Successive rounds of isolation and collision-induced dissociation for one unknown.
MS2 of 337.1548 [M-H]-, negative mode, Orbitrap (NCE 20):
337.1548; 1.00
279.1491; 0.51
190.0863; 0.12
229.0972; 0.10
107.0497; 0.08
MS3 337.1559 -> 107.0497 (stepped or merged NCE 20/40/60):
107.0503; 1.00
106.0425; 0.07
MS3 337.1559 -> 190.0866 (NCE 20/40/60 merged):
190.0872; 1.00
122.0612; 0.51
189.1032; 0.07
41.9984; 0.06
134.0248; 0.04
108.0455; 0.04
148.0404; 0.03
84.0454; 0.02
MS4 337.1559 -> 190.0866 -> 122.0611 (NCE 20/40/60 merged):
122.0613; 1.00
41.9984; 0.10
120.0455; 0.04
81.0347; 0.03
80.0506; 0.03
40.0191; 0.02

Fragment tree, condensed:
C20H21N2O3- -(C13H14N2O2)-> C7H7O-
formula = C20H22N2O3
smiles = Cc1ccc(NC(=O)COc2ccccc2C)cc1NC(=O)C1CC1
name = N-(2-methyl-5-{[(2-methylphenoxy)acetyl]amino}phenyl)cyclopropanecarboxamide
